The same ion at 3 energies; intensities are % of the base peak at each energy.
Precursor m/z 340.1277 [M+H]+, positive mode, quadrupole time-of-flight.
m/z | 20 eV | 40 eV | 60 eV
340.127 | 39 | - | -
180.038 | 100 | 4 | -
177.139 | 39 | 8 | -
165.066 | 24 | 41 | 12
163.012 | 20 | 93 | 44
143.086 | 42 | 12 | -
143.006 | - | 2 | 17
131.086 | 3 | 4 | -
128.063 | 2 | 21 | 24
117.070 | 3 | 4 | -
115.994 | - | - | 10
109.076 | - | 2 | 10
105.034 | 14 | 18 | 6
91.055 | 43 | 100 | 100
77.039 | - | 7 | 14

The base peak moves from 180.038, C5H5F3N3O+, at the lowest energy to 91.055, C7H7+, at the highest.
Question: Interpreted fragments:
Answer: 180.038 C5H5F3N3O+; 163.012 C5H2F3N2O+; 143.086 C11H11+; 91.055 C7H7+; 77.039 C6H5+
Question: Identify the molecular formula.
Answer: C16H16F3N3O2
Question: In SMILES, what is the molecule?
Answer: FC(F)(F)c1[nH]cnc1C(=O)NC1CC(CO)(c2ccccc2)C1
